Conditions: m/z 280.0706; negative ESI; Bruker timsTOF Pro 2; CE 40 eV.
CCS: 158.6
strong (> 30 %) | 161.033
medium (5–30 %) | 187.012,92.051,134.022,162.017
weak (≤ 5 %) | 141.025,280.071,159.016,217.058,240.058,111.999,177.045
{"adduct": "[M-H]-", "neutral_mass": "281.0776", "fragments": "187.012 C7H2F3N2O-, 161.033 C6H4F3N2-, 141.025 C6H3F2N2-", "formula": "C13H10F3N3O", "rdbe": "9", "smiles": "c1ccnc(C)c1C(=O)Nc1cc(C(F)(F)F)ccn1", "name": "2-methyl-N-[4-(trifluoromethyl)pyridin-2-yl]pyridine-3-carboxamide"}
